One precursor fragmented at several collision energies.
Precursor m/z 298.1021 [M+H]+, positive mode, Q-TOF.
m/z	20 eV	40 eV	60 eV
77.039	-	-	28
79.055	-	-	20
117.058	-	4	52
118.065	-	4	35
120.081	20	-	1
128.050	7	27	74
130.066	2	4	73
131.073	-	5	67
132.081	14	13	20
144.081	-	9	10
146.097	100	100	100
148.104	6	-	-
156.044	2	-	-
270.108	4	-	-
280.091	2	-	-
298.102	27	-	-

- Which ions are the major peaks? 146.097 C10H12N+, 132.081 C9H10N+, 131.073 C9H9N+, 130.066 C9H8N+, 128.050 C9H6N+, 120.081 C8H10N+, 118.065 C8H8N+, 117.058 C8H7N+
- What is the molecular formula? C16H15N3OS
- Structure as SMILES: c1ccc2c(c1)N(C(C)c1nc(-c3cccs3)no1)CC2
